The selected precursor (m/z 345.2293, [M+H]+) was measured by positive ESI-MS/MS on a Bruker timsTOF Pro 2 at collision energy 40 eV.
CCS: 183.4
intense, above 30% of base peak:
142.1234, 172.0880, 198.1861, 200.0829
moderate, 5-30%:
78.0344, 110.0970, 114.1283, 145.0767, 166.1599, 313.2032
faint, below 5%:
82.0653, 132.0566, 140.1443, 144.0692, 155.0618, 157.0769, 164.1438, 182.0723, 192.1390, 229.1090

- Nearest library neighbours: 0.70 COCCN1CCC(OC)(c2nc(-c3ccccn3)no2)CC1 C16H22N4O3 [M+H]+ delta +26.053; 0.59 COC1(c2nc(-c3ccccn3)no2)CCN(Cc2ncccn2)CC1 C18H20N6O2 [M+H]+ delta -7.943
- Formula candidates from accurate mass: C19H28N4O2 (+2.3 ppm), C9H29FN10OS (-3.0 ppm), C16H32N4O2S (-7.5 ppm); 22 CHNOPSFCl formulas within 10 ppm
- Candidate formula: C19H28N4O2
- What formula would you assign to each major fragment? 200.0829 C11H10N3O+, 198.1861 C12H24NO+, 172.0880 C10H10N3+, 166.1599 C11H20N+, 142.1234 C8H16NO+, 114.1283 C7H16N+, 110.0970 C7H12N+, 78.0344 C5H4N+
- Name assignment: 2-{5-[1-(3,3-dimethylbutyl)-4-methoxypiperidin-4-yl]-1,2,4-oxadiazol-3-yl}pyridine
- 2D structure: COC1(c2nc(-c3ccccn3)no2)CCN(CCC(C)(C)C)CC1
